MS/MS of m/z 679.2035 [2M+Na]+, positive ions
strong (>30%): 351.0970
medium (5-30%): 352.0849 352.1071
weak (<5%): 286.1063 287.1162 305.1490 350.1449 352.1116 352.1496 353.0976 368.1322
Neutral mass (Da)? 328.1059. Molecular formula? C17H16N2O5. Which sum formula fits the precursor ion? C34H32N4NaO10+. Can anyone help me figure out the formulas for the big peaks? 286.1063 C16H16NO4+. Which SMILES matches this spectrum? NC(=O)c1ccc(NC(=O)COc2ccc3c(c2)OCCO3)cc1. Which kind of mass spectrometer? Bruker timsTOF Pro 2. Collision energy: 20 eV.
